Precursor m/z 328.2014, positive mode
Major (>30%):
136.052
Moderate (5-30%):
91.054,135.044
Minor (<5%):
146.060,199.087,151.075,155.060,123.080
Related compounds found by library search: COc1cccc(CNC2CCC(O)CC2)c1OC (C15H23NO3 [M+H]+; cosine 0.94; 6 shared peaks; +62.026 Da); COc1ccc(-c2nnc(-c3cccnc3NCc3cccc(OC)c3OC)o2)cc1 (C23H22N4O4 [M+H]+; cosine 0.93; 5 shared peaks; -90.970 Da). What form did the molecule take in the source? [M+H]+. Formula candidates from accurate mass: C11H29N5O4S (+0.3 ppm), C9H23F2N9O2 (-0.5 ppm), C19H25N3O2 (-1.7 ppm), C12H22FN9O (+3.0 ppm), C12H30FN5S2 (+4.5 ppm); 13 CHNOPSFCl formulas within 5 ppm. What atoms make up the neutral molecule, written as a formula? C19H25N3O2. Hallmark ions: 91.054 = benzyl/tropylium. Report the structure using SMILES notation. COc1cccc(CN2CCN(Cc3cccnc3)CC2)c1OC. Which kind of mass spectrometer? Orbitrap ID-X. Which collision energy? 60% (normalized).
